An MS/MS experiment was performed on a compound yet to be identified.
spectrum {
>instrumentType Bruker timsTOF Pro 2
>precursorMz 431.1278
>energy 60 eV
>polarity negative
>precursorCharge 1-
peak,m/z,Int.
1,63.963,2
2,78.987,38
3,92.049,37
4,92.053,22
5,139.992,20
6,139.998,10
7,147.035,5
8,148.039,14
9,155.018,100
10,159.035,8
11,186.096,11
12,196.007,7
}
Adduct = [M+HCOO]-
Neutral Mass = 386.1300
Formula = C20H22N2O4S
Rdbe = 11
Smiles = c1cc(S(C)(=O)=O)ccc1C(=O)N1CCCC(C(=O)Nc2ccccc2)C1
